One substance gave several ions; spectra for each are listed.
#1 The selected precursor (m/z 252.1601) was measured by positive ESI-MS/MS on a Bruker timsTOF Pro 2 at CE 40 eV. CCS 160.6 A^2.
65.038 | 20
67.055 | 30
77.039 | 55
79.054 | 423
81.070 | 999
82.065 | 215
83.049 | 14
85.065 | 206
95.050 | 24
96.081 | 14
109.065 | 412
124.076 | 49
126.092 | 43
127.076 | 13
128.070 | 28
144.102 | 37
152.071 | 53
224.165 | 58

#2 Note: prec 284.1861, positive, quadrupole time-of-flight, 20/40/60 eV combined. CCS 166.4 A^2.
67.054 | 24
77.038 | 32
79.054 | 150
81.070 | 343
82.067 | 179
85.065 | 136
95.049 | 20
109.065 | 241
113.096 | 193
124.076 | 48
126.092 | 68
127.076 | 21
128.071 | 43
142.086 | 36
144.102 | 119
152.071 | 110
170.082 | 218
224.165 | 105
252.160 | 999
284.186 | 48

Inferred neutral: 283.1790 from 252.1601 as [M+H-CH3OH]+, 283.1788 from 284.1861 as [M+H]+
1. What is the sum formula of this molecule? C15H25NO4
2. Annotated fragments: from the [M+H-CH3OH]+ precursor, 109.065 C7H9O+, 85.065 C5H9O+, 82.065 C5H8N+, 81.070 C6H9+, 79.054 C6H7+
3. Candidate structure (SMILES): C(=O)(N1CCC(CC(=O)O)CC1)C1(OC)CCCCC1
4. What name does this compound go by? 2-[1-(1-methoxycyclohexanecarbonyl)piperidin-4-yl]acetic acid
